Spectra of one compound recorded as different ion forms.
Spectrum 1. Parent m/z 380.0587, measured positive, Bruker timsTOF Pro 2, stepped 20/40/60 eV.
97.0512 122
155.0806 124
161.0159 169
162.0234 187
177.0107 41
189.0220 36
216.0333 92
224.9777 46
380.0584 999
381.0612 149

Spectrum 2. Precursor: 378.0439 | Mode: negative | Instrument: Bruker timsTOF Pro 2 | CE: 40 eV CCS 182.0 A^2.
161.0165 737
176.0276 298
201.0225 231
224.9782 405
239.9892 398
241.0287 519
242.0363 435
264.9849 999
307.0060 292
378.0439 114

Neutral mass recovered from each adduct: 379.0514 from 380.0587 as [M+H]+; 379.0512 from 378.0439 as [M-H]-.
Q: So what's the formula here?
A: C15H14ClN5O3S
Q: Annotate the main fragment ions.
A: from the [M+H]+ precursor, 224.9777 C10H6ClO2S+, 161.0159 C10H6Cl+, 97.0512 C3H5N4+
Q: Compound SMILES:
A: c1(Cl)ccc(S(=O)(=O)Nc2ncn(CC(=O)NC)n2)c2ccccc12
